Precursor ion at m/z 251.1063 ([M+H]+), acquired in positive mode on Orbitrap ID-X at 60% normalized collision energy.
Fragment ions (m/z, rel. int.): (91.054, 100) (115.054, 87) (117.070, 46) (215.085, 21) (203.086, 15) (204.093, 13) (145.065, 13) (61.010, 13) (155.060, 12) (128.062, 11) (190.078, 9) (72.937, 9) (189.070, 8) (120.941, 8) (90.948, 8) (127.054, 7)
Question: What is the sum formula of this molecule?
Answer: C17H14O2
Question: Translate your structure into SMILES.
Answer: O=C1OCC(c2ccccc2)=C1Cc1ccccc1
Question: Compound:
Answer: Ralfuranone L
Question: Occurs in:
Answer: Ralstonia solanacearum
